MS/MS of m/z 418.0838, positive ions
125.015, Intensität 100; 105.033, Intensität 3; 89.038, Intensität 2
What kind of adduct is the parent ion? [M+H]+
What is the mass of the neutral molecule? 417.0768
What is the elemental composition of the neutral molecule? C24H16ClNO4
What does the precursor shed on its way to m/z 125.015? C17H11NO4
Canonical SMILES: O1COc2cc3c(cc21)c(=O)c(C(=O)c1ccccc1)cn3Cc1ccc(Cl)cc1
Instrument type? Orbitrap ID-X
CE: NCE 60%
